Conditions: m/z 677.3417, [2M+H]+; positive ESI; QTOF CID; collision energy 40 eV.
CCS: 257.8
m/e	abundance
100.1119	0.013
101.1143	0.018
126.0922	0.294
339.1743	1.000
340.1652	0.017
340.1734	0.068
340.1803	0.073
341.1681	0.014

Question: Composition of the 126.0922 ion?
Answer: C7H12NO+
Question: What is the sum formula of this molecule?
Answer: C17H26N2O3S
Question: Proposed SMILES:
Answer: C(CS(=O)(=O)CCc1ccccc1)NC(=O)N1CCC(C)CC1
Question: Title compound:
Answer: 4-methyl-N-[2-(2-phenylethanesulfonyl)ethyl]piperidine-1-carboxamide
